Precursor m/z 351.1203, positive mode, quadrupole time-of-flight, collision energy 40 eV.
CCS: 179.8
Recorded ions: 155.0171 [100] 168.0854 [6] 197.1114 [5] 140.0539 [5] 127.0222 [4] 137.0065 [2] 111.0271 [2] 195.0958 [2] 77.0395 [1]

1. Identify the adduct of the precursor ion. [M+H]+
2. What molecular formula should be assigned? C17H22N2O2S2
3. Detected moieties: carboxylic acid, tertiary amine, piperidine, thiophene, thiazole
4. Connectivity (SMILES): Cc1nc(C2CCCN(Cc3cc(C(=O)O)sc3C)C2)sc1C
